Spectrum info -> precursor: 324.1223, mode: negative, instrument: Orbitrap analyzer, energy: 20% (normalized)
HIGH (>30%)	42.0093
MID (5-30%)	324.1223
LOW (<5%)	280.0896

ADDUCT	[M-H]-
CANDIDATE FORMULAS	C8H20F4N5O2P (+1.5 ppm), C14H20ClN5O2 (-3.0 ppm), C7H19F4N7OS (-3.7 ppm); 25 CHNOPSFCl formulas within 5 ppm
FORMULA	C14H20ClN5O2
SMILES	CCCCn1nnnc1NCc1cc(Cl)c(OC)c(OC)c1
